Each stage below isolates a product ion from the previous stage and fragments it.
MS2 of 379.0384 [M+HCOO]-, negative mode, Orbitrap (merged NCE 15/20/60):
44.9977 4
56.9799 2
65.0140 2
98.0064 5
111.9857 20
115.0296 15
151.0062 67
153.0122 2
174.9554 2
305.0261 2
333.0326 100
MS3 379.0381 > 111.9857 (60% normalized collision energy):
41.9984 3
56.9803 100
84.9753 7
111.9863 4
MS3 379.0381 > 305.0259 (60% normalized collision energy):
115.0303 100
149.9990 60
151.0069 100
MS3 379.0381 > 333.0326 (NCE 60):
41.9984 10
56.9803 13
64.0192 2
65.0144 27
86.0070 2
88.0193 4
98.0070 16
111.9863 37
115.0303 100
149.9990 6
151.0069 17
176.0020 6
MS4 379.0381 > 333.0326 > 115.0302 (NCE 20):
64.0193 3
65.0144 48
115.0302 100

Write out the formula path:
C14H12ClN6O3S- -(CH2O2)-> C13H10ClN6OS-
1. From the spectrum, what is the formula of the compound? C13H11ClN6OS
2. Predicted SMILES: Cc1ncc(CNC(=O)c2ccc(-n3cnnn3)cc2Cl)s1
